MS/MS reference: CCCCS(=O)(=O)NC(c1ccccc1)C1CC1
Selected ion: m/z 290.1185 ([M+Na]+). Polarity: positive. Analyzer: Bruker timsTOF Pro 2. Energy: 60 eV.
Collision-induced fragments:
intense | 91.055 [C7H7+]
moderate | 116.063 [C9H8+] / 115.057 / 129.068 / 129.070
faint | 128.064 / 115.054 [C9H7+] / 96.017 / 103.056 [C8H7+] / 131.086 [C10H11+] / 61.007 / 92.066 / 65.040
